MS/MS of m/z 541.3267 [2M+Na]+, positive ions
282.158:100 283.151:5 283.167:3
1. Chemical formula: C15H21N3O
2. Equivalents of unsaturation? 7
3. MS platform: Bruker timsTOF Pro 2
4. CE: 40 eV
5. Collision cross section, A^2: 238.9
